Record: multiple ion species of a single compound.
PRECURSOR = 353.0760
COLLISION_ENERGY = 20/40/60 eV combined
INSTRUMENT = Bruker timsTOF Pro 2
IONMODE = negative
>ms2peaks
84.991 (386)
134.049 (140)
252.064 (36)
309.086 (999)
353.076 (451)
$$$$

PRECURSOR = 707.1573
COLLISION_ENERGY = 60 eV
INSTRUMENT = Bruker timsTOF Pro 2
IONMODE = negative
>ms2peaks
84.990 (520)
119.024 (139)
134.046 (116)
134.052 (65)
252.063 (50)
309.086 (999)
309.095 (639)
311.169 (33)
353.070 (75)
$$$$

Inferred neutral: 354.0833 from 353.0760 as [M-H]-; 354.0823 from 707.1573 as [2M-H]-
Which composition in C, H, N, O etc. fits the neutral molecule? C16H13F3N2O4. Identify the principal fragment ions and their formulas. from the [2M-H]- precursor, 309.086 C15H12F3N2O2-, 84.990 CF3O-. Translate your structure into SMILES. C(=O)(c1ccc(C(=O)O)nc1)N(C)Cc1ccc(OC(F)(F)F)cc1.
